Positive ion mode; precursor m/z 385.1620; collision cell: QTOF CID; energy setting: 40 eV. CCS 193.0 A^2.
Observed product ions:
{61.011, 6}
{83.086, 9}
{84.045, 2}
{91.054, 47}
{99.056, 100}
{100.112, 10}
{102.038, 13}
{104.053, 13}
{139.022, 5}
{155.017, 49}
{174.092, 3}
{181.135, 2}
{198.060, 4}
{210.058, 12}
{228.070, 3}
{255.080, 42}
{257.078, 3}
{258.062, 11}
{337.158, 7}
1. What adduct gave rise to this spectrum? [M+H]+
2. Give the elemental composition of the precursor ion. C18H29N2O3S2+
3. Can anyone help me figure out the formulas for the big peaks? 255.080 C11H15N2O3S+, 155.017 C7H7O2S+, 104.053 C4H10NS+, 102.038 C4H8NS+, 91.054 C7H7+
4. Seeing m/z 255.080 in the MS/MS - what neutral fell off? C7H14S
5. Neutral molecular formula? C18H28N2O3S2
6. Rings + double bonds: 6
7. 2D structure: CSCCC(NS(=O)(=O)c1ccc(C)cc1)C(=O)NC1CCCCC1
8. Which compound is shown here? N-cyclohexyl-2-(4-methylbenzenesulfonamido)-4-(methylsulfanyl)butanamide
